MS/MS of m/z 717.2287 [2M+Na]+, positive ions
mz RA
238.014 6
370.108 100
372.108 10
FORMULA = C18H21NO4S
PRECURSOR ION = C36H42N2NaO8S2+
FRAGMENTS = 370.108 C18H21NNaO4S+; 238.014 C8H9NNaO4S+
SMILES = CCc1ccc(C(C)NS(=O)(=O)c2ccc3c(c2)OCCO3)cc1
INSTRUMENT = Bruker timsTOF Pro 2
COLLISION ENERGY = 40 eV
CCS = 265.0
